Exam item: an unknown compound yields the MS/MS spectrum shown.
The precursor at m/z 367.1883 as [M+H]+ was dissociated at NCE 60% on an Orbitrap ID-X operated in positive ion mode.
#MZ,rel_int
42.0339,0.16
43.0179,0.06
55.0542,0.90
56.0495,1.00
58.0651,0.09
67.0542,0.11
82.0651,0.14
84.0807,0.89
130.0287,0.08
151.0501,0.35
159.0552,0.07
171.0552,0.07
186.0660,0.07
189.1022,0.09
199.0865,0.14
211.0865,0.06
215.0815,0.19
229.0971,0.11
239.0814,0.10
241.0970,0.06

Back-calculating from [M+H]+, 367.1883 - 1.0073 yields a neutral mass of 366.1810 Da.
There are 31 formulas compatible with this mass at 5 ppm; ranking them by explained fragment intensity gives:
C19H22N6O2 +1.6 ppm, 100%
C16H23FN6O3 -1.5 ppm, 95%
C17H27N4O3P -2.9 ppm, 95%
C10H24FN10O2P +1.3 ppm, 94%
C11H24ClFN10O +0.9 ppm, 92%
On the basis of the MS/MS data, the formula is C19H22N6O2 (+1.6 ppm; 12 rings and double bonds).
Diagnostic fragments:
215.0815 C12H11N2O2+, loss of C7H12N4
199.0865 C12H11N2O+, loss of C7H12N4O
189.1022 C11H13N2O+, loss of C8H10N4O
84.0807 C5H10N+, loss of C14H13N5O2; tetrahydropyridinium (piperidine type)
82.0651 C5H8N+, loss of C14H15N5O2
67.0542 C5H7+, loss of C14H16N6O2
56.0495 C3H6N+, loss of C16H17N5O2
55.0542 C4H7+, loss of C15H16N6O2
42.0339 C2H4N+, loss of C17H19N5O2
Structural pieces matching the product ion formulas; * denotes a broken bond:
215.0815 *C(=O)Nc1cccc(-c2nc(C)c(C)o2)c1
189.1022 *Nc1cccc(-c2nc(C)c(C)o2)c1
84.0807 *C1CCNCC1
82.0651 *C1CCNCC1
The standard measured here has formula C19H22N6O2 and structure c1(-c2nc(C)c(C)o2)cccc(NC(=O)c2cn(C3CCNCC3)nn2)c1.
